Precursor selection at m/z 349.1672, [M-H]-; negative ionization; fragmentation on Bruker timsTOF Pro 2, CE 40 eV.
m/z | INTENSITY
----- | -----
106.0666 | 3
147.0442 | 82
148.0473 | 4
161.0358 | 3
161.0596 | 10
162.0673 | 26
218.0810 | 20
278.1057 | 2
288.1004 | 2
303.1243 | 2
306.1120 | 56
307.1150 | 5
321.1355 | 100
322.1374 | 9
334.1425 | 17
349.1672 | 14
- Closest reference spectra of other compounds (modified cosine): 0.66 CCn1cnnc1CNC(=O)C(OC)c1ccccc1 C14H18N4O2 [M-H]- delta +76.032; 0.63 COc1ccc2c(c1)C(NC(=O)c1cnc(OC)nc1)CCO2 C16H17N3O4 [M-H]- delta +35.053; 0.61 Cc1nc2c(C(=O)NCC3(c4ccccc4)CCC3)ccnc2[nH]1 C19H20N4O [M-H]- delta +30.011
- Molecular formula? C20H22N4O2
- Give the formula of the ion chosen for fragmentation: C20H21N4O2-
- What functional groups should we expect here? amide, benzene ring, pyridine, pyrazole
- Structure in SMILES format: c1cccc(C2(CNC(=O)c3cc(C)nc4c3c(=O)[nH]n4C)CCC2)c1
